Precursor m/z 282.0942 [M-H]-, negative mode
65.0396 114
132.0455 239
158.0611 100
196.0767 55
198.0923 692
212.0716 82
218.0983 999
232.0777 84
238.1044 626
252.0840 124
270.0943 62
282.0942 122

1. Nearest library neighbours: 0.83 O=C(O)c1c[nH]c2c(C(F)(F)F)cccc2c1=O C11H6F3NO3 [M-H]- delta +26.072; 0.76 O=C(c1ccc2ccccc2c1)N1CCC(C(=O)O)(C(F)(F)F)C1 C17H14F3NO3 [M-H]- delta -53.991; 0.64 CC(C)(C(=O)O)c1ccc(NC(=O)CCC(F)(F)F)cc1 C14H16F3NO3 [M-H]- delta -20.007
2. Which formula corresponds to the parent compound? C14H15F2NO3
3. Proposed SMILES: C(=O)(O)Cc1cccc(NC(=O)C2(C(C)(F)F)CC2)c1
4. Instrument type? Orbitrap ID-X, MSn scans merged into one pseudo-MS2
5. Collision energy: stepped or merged NCE 15/20/40/60
